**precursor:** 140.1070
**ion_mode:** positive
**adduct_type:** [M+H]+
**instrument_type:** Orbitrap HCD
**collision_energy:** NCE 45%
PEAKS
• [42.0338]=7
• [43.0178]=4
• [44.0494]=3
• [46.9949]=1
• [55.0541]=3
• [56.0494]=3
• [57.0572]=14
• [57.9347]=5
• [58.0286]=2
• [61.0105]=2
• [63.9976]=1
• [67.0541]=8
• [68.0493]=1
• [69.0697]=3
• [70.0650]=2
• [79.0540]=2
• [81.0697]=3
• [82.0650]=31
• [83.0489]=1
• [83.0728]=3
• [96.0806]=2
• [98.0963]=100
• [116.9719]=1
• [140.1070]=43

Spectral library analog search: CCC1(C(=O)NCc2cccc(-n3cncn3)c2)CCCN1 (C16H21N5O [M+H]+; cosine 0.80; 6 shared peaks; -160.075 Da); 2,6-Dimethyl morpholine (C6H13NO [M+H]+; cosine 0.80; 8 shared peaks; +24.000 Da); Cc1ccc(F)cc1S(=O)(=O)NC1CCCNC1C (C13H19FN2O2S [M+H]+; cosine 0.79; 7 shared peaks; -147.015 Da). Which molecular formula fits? C8H13NO. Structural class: Alkaloids and derivatives > Tropane alkaloids. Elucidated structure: C1CC2CC(=O)CC1N2C. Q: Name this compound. (1R,5S)-8-methyl-8-azabicyclo[3.2.1]octan-3-one.
